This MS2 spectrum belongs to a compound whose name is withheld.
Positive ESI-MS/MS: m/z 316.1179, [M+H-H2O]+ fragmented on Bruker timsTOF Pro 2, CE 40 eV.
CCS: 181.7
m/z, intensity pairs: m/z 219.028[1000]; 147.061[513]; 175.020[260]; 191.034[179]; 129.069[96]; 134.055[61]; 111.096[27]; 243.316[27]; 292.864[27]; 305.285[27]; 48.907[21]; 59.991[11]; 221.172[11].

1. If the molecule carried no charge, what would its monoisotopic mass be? 333.1199
2. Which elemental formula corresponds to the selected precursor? C18H19FNOS+
3. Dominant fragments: 219.028 C12H8FOS+; 191.034 C11H8FS+
4. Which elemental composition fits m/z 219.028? C12H8FOS+
5. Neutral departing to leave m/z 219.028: C6H11N
6. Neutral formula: C18H20FNO2S
7. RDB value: 9
8. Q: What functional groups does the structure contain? amide; alcohol; benzene ring; thiophene; aryl fluoride
9. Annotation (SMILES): Cc1sc(C(=O)N(C)CC(O)C2CC2)cc1-c1ccc(F)cc1
